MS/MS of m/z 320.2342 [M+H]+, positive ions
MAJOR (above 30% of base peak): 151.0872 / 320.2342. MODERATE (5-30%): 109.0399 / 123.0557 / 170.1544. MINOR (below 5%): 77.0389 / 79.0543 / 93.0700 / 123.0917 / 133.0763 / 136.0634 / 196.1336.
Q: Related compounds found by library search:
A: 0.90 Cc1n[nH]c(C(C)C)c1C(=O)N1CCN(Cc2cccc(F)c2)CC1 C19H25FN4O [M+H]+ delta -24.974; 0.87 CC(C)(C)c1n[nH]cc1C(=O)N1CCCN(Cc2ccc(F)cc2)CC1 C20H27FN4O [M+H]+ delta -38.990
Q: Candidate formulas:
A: C11H29N9S (+0.8 ppm), C18H29N3O2 (+3.0 ppm), C11H26FN9O (+7.8 ppm), C13H27F2N7 (-8.4 ppm); 10 CHNOPSFCl formulas within 10 ppm
Q: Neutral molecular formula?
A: C18H29N3O2
Q: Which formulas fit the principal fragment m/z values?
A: 170.1544 C10H20NO+, 151.0872 C8H11N2O+, 109.0399 C5H5N2O+
Q: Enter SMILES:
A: Cc1n[nH]c(C(C)C)c1C(=O)N1CCC(C2CCCOC2)CC1
Q: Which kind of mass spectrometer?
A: Bruker timsTOF Pro 2
Q: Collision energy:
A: 20/40/60 eV combined
Q: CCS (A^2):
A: 188.5
